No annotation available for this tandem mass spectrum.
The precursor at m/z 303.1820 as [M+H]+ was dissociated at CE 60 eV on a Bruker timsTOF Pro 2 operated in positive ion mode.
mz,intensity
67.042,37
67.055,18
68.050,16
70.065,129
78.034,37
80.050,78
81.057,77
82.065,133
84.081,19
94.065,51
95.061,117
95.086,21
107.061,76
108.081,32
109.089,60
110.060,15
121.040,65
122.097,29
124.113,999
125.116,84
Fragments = 124.113 C8H14N+; 121.040 C6H5N2O+; 107.061 C6H7N2+; 95.061 C5H7N2+; 82.065 C5H8N+; 81.057 C5H7N+; 80.050 C5H6N+; 70.065 C4H8N+
Diagnostic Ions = 70.065 = pyrrolinium (proline/pyrrolidine immonium)
Formula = C16H22N4O2
Smiles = O=C(CNC(=O)C(C1CC1)N1CCCC1)Nc1cccnc1
